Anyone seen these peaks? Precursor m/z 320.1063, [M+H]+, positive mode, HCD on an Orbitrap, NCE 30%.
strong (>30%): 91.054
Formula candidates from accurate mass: C15H17N3O3S (-0.1 ppm), C7H19ClFN7O2S (-1.0 ppm), C10H20F3N3OS2 (-3.0 ppm), C12H15F2N3O5 (+3.3 ppm), C8H20ClFN5O3P (+4.4 ppm); 29 CHNOPSFCl formulas within 5 ppm. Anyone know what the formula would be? C15H17N3O3S. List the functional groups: amide; imide; urea; thioether; benzene ring. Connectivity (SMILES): O=C(CN1C(=O)NC2(CCSC2)C1=O)NCc1ccccc1.
